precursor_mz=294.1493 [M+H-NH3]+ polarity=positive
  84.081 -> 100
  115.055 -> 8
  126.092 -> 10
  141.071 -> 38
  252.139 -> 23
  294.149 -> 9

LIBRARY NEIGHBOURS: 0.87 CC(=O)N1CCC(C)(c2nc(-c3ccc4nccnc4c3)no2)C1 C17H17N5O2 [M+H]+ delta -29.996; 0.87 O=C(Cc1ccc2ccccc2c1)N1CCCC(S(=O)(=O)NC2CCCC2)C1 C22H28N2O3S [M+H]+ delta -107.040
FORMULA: C19H22N2O2
PRECURSOR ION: C19H20NO2+
RDBE: 10
SMILES: NC(=O)CC1CCCCN1C(=O)Cc1cccc2ccccc12
INSTRUMENT: Bruker timsTOF Pro 2
COLLISION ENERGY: 20/40/60 eV combined
CCS: 164.6
